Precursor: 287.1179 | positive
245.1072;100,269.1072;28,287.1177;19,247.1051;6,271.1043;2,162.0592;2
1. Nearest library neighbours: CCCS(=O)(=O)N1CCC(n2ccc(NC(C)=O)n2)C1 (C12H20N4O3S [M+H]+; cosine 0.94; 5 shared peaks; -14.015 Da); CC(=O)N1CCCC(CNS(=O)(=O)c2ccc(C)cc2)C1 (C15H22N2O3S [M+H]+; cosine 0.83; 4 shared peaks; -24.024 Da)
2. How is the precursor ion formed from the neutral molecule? [M+H]+
3. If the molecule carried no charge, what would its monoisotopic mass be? 286.1100
4. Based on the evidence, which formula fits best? C11H18N4O3S
5. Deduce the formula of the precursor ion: C11H19N4O3S+
6. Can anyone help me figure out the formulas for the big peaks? 269.1072 C11H17N4O2S+; 245.1072 C9H17N4O2S+
7. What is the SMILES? CCS(=O)(=O)N1CCC(n2ccc(NC(C)=O)n2)C1
8. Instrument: Bruker timsTOF Pro 2
9. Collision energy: 20 eV
10. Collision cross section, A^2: 158.8
